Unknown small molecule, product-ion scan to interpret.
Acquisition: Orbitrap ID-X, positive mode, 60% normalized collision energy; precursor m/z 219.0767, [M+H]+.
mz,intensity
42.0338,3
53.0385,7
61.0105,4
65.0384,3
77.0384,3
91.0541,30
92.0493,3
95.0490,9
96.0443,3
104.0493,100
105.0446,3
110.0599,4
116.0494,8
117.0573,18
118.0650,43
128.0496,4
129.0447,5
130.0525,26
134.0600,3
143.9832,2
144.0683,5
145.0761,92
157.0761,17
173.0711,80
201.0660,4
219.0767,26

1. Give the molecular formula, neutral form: C11H10N2O3
2. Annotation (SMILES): Cc1ccc2c(=O)c(C(=O)O)cn(C)c2n1
